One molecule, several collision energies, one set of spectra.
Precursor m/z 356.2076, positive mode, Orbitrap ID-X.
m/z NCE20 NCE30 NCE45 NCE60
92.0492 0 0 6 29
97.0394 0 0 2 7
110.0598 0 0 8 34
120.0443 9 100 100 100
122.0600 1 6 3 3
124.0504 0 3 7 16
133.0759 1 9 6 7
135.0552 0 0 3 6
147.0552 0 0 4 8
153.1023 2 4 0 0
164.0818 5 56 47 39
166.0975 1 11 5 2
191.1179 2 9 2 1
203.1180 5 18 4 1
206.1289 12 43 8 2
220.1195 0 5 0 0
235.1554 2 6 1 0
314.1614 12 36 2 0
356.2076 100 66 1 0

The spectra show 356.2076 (C19H26N5O2+) as the strongest signal at low energy, with 120.0443 (C7H6NO+) taking its place at high energy.
Question: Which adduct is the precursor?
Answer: [M+H]+
Question: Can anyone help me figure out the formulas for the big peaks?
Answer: 314.1614 C16H20N5O2+, 206.1289 C11H16N3O+, 203.1180 C12H15N2O+, 166.0975 C8H12N3O+, 164.0818 C8H10N3O+, 124.0504 C5H6N3O+, 120.0443 C7H6NO+, 110.0598 C6H8NO+
Question: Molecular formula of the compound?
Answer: C19H25N5O2
Question: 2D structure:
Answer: N(C)(C(=O)c1ccc(C)nc1)C1CCN(c2nccnc2OCCC)C1
Question: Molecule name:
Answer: N,6-DIMETHYL-N-[1-(3-PROPOXYPYRAZIN-2-YL)PYRROLIDIN-3-YL]PYRIDINE-3-CARBOXAMIDE
